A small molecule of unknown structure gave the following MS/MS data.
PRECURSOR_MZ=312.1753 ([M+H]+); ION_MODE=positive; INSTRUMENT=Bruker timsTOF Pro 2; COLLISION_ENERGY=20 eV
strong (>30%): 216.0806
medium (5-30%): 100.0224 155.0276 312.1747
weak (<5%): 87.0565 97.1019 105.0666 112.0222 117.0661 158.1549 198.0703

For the [M+H]+ case the neutral comes to 312.1753 - 1.0073 = 311.1680 Da.
There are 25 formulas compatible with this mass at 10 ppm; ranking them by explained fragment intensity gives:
C15H25N3O2S +4.1 ppm, 100%
C12H23F2N3O4 +7.6 ppm, 100%
C8H22FN9OS +9.1 ppm, 84%
C15H25N3O2S and C12H23F2N3O4 explain the fragments about equally well. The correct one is C15H25N3O2S (+4.1 ppm, RDBE 5).
Diagnostic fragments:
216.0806 C8H14N3O2S+, loss of C7H12
198.0703 C8H12N3OS+, loss of C7H14O
158.1549 C9H20NO+, loss of C6H6N2OS
155.0276 C6H7N2OS+, loss of C9H19NO
100.0224 C4H6NS+, loss of C11H20N2O2
Pretty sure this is Cc1ncc(CNC(=O)NCCOC2CCCCC2C)s1 - formula checks out as C15H25N3O2S.
